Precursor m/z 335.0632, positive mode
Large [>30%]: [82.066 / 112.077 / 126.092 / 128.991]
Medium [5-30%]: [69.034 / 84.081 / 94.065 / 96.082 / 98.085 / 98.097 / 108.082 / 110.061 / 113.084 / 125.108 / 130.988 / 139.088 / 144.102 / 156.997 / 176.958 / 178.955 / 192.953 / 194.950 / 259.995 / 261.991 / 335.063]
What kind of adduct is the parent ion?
[M+H]+
Formulas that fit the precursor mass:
C20H12FO2P (+0.1 ppm), C15H20Cl2O2S (-0.5 ppm), C13H16ClFN2O3S (+1.5 ppm), C9H18Cl2FN4O2P (+9.2 ppm); 108 CHNOPSFCl formulas within 10 ppm
Molecular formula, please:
C13H16ClFN2O3S
Main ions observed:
126.092 C7H12NO+, 125.108 C7H13N2+, 112.077 C6H10NO+, 84.081 C5H10N+, 82.066 C5H8N+
Do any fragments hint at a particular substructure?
84.081 = tetrahydropyridinium (piperidine type)
Can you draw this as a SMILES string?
c1(F)cc(Cl)cc(S(=O)(=O)NCC2CCN(C)C(=O)C2)c1
Which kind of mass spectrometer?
Bruker timsTOF Pro 2
CE:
40 eV
CCS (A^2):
171.3
